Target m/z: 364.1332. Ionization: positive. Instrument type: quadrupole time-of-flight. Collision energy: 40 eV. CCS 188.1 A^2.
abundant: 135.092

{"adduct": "[M+H]+", "neutral_mass": "363.1253", "candidate_formulas": "C17H27ClFNS2 (+0.5 ppm), C17H21N3O4S (+1.8 ppm), C10H24ClFN5O4P (+5.7 ppm), C12H27FNO6PS (-5.9 ppm), C17H24ClF2NOS (+6.6 ppm); 93 CHNOPSFCl formulas within 10 ppm", "formula": "C17H21N3O4S", "fragments": "135.092 C8H11N2+", "smiles": "O1CCOc2cc(S(=O)(=O)N(C)Cc3cn4c(n3)CCCC4)ccc21"}
